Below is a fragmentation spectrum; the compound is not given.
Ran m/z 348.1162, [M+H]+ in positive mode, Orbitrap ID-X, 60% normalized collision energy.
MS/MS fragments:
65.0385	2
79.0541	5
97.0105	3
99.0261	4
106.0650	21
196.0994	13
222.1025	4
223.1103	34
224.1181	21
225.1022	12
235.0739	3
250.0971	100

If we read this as [M+H]+, the neutral should be 348.1162 - 1.0073 = 347.1089 Da.
Within 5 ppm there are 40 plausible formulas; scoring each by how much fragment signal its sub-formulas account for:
C10H15F2N9OS +0.3 ppm, 100%
C20H17N3OS -0.9 ppm, 100%
C12H19ClFN7S -1.7 ppm, 100%
C17H18FN3O2S -4.2 ppm, 100%
Result: C20H17N3OS (-0.9 ppm, RDBE 14). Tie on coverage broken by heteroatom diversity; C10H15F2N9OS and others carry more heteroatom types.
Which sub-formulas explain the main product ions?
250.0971 C15H12N3O+, loss of C5H6S
224.1181 C14H14N3+, loss of C6H4OS
223.1103 C14H13N3+, loss of C6H5OS
222.1025 C14H12N3+, loss of C6H6OS
106.0650 C7H8N+, loss of C13H10N2OS
99.0261 C5H7S+, loss of C15H11N3O
79.0541 C6H7+, loss of C14H11N3OS
Give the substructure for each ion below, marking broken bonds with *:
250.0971 *C(=O)Nc1ccc(-c2nc3ccc(C)cc3[nH]2)cc1
224.1181 *Nc1ccc(-c2nc3ccc(C)cc3[nH]2)cc1
223.1103 *Nc1ccc(-c2nc3ccc(C)cc3[nH]2)cc1
222.1025 *Nc1ccc(-c2nc3ccc(C)cc3[nH]2)cc1
The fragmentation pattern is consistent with Cc1ccc2nc(-c3ccc(NC(=O)Cc4cccs4)cc3)[nH]c2c1, formula C20H17N3OS.
